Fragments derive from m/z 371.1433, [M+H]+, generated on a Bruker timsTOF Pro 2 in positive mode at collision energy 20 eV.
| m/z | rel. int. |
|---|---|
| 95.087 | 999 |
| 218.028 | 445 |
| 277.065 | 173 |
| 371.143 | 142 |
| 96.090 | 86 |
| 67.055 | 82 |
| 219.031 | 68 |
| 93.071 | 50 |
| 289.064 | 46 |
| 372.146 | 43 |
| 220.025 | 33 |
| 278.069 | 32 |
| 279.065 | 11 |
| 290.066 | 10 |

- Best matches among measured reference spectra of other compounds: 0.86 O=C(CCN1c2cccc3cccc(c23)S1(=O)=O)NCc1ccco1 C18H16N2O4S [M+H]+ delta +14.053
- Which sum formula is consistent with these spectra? C20H22N2O3S
- Major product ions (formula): 277.065 C13H13N2O3S+; 218.028 C11H8NO2S+; 95.087 C7H11+
- Which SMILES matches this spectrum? CN(C(=O)CN1c2cccc3cccc(c23)S1(=O)=O)C(C1CC1)C1CC1
